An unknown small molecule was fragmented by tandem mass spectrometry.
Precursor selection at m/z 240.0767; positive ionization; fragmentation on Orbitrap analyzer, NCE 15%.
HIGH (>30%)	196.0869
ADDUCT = [M+H]+
PRECURSOR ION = C13H10N3O2+
FORMULA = C13H9N3O2
GROUPS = carboxylic acid, benzene ring, pyridine, pyrazole
SMILES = O=C(O)c1ncccc1-n1ncc2ccccc21
